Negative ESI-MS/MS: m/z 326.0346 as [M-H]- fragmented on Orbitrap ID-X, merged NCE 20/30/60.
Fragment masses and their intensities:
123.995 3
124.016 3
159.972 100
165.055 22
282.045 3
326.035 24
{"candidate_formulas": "C11H13ClF3N3OS (-0.4 ppm), C12H11FN3O5P (-0.5 ppm), C10H15Cl2F4NO2 (+0.9 ppm), C15H15Cl2NO3 (-3.1 ppm), C10H12ClF2N3O5 (-4.5 ppm); 37 CHNOPSFCl formulas within 5 ppm", "formula": "C15H15Cl2NO3", "fragments": "282.045 C14H14Cl2NO-; 165.055 C9H9O3-; 159.972 C6H4Cl2N-", "rdbe": "8", "groups": "carboxylic acid, amide, benzene ring, aryl chloride", "smiles": "O=C(O)C1C2CCC(C2)C1C(=O)Nc1ccc(Cl)c(Cl)c1"}
